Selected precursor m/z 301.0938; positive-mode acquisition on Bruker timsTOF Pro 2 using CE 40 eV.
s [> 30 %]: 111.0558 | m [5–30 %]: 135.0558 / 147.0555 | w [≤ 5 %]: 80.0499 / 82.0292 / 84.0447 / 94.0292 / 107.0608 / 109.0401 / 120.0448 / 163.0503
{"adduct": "[M+H]+", "formula": "C14H12N4O4", "smiles": "O=C(CCc1nc(-c2ccoc2)no1)Nc1cnccc1O"}
